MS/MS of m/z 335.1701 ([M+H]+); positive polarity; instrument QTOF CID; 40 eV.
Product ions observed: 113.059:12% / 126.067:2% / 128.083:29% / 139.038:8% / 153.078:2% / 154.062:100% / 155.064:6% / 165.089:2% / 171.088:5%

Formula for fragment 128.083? C5H10N3O+
Which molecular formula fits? C14H21F3N4O2
SMILES: COc1cc(NC(=O)NC2CCCCC2CC(F)(F)F)nn1C
Identified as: 3-(5-methoxy-1-methyl-1H-pyrazol-3-yl)-1-[(1S,2S)-2-(2,2,2-trifluoroethyl)cyclohexyl]urea
